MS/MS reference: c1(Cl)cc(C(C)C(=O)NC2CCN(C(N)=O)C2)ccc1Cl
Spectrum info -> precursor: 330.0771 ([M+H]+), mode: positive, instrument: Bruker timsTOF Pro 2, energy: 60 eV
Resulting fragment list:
strong (>30%): 101.039 [C8H5+] 102.046 [C8H6+] 137.016 [C8H6Cl+] 172.992 [C8H7Cl2+]
medium (5-30%): 138.024 [C8H7Cl+]
weak (<5%): 75.024 [C6H3+] 85.040 [C3H5N2O+] 111.001 [C6H4Cl+]
CCS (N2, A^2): 171.6
